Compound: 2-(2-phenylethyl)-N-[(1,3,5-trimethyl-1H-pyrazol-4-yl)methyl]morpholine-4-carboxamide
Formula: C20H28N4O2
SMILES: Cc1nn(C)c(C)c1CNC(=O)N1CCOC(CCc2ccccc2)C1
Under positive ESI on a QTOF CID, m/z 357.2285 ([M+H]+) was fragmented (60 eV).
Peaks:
S [over 30%]: [166.0982 [C8H12N3O+], 123.0923 [C7H11N2+]]
M [5 to 30%]: [131.0862 [C10H11+], 111.0922 [C6H11N2+], 109.0765 [C6H9N2+], 91.0548 [C7H7+]]
W [up to 5%]: [82.0660 [C5H8N+]]
Collision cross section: 177.7
